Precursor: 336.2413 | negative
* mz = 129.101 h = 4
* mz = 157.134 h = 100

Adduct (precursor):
[M-H]-
What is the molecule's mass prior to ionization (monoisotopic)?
337.2478
Possible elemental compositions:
C17H31N5O2 (+2.4 ppm), C16H36ClN3O2 (-3.1 ppm), C12H29F2N9 (-8.4 ppm), C22H31N3 (-9.6 ppm); 10 CHNOPSFCl formulas within 10 ppm
Assigned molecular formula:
C17H31N5O2
Major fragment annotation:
157.134 C8H17N2O-
From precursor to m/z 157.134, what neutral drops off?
C9H13N3O
Tentative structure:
N(C(=O)CN(CC)C(=O)NCc1c(C)nn(CC)c1C)C(C)(C)C
Putative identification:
N-tert-butyl-2-[ethyl({[(1-ethyl-3,5-dimethyl-1H-pyrazol-4-yl)methyl]carbamoyl})amino]acetamide
Which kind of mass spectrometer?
Bruker timsTOF Pro 2
CE:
40 eV
Collision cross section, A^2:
187.0
